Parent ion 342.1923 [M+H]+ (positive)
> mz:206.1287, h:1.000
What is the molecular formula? C18H23N5O2. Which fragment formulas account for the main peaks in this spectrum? 206.1287 C11H16N3O+. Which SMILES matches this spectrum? c1nc(OCC2CCN(c3cc(=O)n(C)cn3)CC2)cc(C2CC2)n1. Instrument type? Orbitrap ID-X. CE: NCE 20.
